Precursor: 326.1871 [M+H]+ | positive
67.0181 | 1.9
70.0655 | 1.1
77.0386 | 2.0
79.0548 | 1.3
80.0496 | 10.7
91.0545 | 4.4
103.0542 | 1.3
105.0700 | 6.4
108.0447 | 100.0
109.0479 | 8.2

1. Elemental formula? C19H23N3O2
2. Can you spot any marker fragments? 91.0545 = benzyl/tropylium, 77.0386 = phenyl
3. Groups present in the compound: amide, benzene ring, pyrrolidine
4. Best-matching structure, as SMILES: Cc1[nH]ccc1C(=O)NC1CCN(C(=O)CCc2ccccc2)C1
5. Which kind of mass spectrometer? Bruker timsTOF Pro 2
6. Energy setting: 60 eV
7. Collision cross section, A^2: 177.6
